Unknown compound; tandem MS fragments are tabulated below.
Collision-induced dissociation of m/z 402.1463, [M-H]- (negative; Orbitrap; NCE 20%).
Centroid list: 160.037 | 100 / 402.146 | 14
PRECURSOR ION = C18H23F3N3O2S-
FRAGMENTS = 160.037 C7H5F3N-
FORMULA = C18H24F3N3O2S
GROUPS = tertiary amine; urea; thioether; benzene ring; morpholine; trifluoromethyl
SMILES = O=C(NCC1(N2CCOCC2)CCSCC1)Nc1ccccc1C(F)(F)F
